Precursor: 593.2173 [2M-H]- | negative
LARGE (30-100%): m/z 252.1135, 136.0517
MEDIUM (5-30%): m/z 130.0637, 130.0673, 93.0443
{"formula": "C16H15N3O3", "smiles": "Cc1cnc(C(=O)NC2CC(C(=O)O)c3ccccc32)cn1", "instrument": "Bruker timsTOF Pro 2", "collision_energy": "60 eV", "ccs": "240.2"}
